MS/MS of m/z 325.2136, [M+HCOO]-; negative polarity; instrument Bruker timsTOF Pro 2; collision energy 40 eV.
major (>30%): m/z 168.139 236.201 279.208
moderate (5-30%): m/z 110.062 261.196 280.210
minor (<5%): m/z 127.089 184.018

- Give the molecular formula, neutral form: C16H28N2O2
- Determine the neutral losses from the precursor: CH2O2 (formic acid from the adduct) to 279.208
- SMILES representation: C1(C(=O)NCC2(CC(N)=O)CC2)CC(C)CC(C)(C)C1
- Name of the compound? N-{[1-(carbamoylmethyl)cyclopropyl]methyl}-3,3,5-trimethylcyclohexane-1-carboxamide
